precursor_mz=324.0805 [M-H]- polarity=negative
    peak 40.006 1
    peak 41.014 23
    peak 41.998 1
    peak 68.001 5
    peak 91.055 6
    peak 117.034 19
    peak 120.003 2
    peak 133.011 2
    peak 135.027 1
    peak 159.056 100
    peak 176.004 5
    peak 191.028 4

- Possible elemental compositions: C12H16ClN7S (+0.4 ppm), C17H15N3O2S (-2.2 ppm), C10H15N9S2 (-4.3 ppm); 33 CHNOPSFCl formulas within 5 ppm
- Identify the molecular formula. C17H15N3O2S
- Identify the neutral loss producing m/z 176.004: C9H10NO
- Identify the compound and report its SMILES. c1ccc(SC)c(-c2nnc(NC(=O)Cc3ccccc3)o2)c1
- Instrument: Orbitrap ID-X
- Energy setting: NCE 60%
